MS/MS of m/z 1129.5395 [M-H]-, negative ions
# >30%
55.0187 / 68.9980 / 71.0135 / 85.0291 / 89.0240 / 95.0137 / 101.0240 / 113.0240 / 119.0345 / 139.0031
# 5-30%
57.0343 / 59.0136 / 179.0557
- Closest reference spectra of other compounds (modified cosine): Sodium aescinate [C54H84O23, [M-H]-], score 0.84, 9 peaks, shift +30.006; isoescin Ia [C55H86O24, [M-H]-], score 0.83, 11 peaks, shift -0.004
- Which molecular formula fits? C55H86O24
- Which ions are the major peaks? 101.0240 C4H5O3-, 95.0137 C5H3O2-, 89.0240 C3H5O3-, 85.0291 C4H5O2-, 68.9980 C3HO2-
- Molecule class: Terpene glycosides
- Assign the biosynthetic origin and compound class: Terpenoids; Triterpenoids
- Structure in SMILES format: CC=C(C)C(=O)OC1C(OC(C)=O)C2(CO)C(O)CC3(C)C(=CCC4C5(C)CCC(OC6OC(C(=O)O)C(OC7OC(CO)C(O)C(O)C7O)C(O)C6OC6OC(CO)C(O)C(O)C6O)C(C)(CO)C5CCC43C)C2CC1(C)C
- Which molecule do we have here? Escin
- Name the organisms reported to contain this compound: Aesculus hippocastanum, Aesculus chinensis and 2 more
- Instrument: Orbitrap ID-X, MSn scans merged into one pseudo-MS2
- Which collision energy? merged NCE 20/30/40/60
